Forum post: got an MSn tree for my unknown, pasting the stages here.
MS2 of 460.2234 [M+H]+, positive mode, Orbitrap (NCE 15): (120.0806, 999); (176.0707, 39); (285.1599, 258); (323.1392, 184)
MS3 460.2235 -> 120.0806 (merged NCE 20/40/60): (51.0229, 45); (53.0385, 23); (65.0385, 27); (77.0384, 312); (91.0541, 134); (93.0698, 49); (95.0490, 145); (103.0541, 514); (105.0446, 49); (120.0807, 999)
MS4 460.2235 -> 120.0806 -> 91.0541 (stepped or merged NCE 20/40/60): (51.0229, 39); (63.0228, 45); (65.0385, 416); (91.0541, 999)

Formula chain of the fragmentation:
C27H30N3O4+ -(C19H20N2O4)-> C8H10N+ -(CH3N)-> C7H7+
What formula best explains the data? C27H29N3O4
Candidate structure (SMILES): c1cc(OCC)ccc1NC(=O)C(Cc1ccccc1)NC(=O)CNC(=O)c1ccc(C)cc1
